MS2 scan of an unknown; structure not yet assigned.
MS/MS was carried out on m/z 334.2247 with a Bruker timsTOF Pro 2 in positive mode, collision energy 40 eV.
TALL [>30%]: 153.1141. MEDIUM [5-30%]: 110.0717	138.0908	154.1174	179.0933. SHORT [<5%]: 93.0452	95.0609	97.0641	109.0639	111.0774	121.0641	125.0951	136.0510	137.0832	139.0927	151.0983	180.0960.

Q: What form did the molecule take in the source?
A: [M+H]+
Q: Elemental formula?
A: C17H27N5O2
Q: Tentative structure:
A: Cc1cc(NC(=O)NC(C2CC2)C2CCCCO2)c(N(C)C)nn1
